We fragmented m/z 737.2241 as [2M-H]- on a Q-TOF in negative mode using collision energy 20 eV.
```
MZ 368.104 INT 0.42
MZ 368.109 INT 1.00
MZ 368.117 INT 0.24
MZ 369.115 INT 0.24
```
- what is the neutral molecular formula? C19H19N3O3S
- RDBE: 12
